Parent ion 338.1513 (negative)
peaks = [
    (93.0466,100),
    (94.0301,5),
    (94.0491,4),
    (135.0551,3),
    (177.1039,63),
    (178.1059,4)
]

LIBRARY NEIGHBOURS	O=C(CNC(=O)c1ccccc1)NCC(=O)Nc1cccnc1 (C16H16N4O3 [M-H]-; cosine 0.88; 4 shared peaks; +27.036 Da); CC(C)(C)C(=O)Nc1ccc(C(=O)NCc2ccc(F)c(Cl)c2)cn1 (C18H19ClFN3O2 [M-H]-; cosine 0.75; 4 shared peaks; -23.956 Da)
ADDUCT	[M-H]-
CANDIDATE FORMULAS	C19H21N3O3 (+0.8 ppm), C11H26ClN7OS (-6.6 ppm), C16H31Cl2NS (+9.3 ppm); 45 CHNOPSFCl formulas within 10 ppm
FORMULA	C19H21N3O3
GROUPS	amide, benzene ring, pyridine
SMILES	c1cc(NC(C)=O)ccc1C(=O)N(CC1CCCO1)c1ccncc1
INSTRUMENT	Bruker timsTOF Pro 2
COLLISION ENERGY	40 eV
CCS	187.9
